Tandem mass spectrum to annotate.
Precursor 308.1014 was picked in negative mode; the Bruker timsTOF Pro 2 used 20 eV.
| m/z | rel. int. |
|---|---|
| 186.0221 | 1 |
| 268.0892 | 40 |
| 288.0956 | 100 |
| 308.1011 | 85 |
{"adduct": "[M-H]-", "neutral_losses": "FH (hydrogen fluoride) to 288.0956", "formula": "C15H14F3N3O", "rdbe": "9", "groups": "amide; benzene ring; pyrrolidine; pyrazole; aryl fluoride", "smiles": "O=C(c1c[nH]nc1-c1c(F)cccc1F)N1CCCC1CF"}
